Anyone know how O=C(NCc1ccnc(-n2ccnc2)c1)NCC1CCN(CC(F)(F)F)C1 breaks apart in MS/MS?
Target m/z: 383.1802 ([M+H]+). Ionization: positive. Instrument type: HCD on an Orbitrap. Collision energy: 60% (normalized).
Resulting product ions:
> 55.0542;3
> 131.0603;3
> 138.0525;2
> 151.0502;3
> 158.0712;6
> 159.0791;17
> 164.0682;9
> 165.0660;9
> 166.0838;8
> 174.0663;7
> 175.0979;8
> 201.0771;100
